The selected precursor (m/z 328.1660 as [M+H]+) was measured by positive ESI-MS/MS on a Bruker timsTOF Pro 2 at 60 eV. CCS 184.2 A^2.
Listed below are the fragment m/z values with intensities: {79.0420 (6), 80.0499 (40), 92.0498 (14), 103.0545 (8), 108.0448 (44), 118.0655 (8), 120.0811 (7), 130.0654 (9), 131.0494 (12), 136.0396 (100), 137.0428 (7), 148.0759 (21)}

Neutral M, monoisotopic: 327.1583
What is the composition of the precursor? C18H22N3O3+
Interpreted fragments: 148.0759 C9H10NO+; 136.0396 C7H6NO2+; 131.0494 C9H7O+; 130.0654 C9H8N+; 118.0655 C8H8N+; 108.0448 C6H6NO+; 92.0498 C6H6N+; 80.0499 C5H6N+
Interpret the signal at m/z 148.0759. C9H10NO+
Identify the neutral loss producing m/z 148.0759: C9H12N2O2
Composition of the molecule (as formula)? C18H21N3O3
IHD? 10
Functional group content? amide; pyridine
Give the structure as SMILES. CCOc1nc(C)ccc1C(=O)NC1CCOC1c1cccnc1
Which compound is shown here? 2-ethoxy-6-methyl-N-[(2R,3S)-2-(pyridin-3-yl)oxolan-3-yl]pyridine-3-carboxamide
